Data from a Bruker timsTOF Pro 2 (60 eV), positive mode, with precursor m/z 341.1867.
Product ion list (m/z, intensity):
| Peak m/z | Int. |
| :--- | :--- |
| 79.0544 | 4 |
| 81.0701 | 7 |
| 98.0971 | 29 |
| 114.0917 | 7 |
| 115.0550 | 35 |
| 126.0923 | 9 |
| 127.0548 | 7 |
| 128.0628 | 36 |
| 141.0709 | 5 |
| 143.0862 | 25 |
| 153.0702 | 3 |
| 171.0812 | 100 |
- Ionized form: [M+H]+
- Give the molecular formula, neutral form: C20H24N2O3
- Best-matching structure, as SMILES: CC1CCC(C(N)=O)CN1C(=O)Cc1coc2cc3c(cc12)CCC3
